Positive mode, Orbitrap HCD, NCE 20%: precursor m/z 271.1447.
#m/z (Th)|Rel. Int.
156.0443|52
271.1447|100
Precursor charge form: [M+H]+
Candidate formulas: C10H24Cl2N4 (-1.4 ppm), C7H20FN6O2P (+1.8 ppm), C16H18N2O2 (+2.2 ppm), C15H23ClO2 (-4.6 ppm), C8H22N4O4S (+4.6 ppm); 11 CHNOPSFCl formulas within 5 ppm
What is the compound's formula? C16H18N2O2
Proposed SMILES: c1cc2cccnc2cc1C(=O)N(CC)C1CCOC1
